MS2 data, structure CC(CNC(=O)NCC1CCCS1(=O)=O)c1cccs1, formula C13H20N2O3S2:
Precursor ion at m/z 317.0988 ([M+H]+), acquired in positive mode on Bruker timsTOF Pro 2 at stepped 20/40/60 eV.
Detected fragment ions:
67.0546 5
85.0108 4
97.0111 13
125.0424 8
133.0321 13
150.0590 100
152.0560 6
317.0995 2
Collision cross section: 164.1
